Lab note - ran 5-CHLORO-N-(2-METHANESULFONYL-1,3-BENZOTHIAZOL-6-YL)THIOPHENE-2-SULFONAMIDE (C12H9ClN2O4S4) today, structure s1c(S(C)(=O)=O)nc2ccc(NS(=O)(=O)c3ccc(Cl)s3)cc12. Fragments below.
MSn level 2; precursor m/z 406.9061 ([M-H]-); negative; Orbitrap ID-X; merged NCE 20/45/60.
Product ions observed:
m/e & I(rel) \\
406.9059 & 100 \\
342.9436 & 6 \\
328.9280 & 24 \\
327.9202 & 8 \\
292.9513 & 6 \\
263.9581 & 9 \\
236.9471 & 18 \\
228.9892 & 7 \\
227.9814 & 37 \\
226.9735 & 12 \\
200.9705 & 11 \\
196.0093 & 8 \\
94.9830 & 31 \\
80.9798 & 9 \\
79.9720 & 6 \\
57.9751 & 13 \\
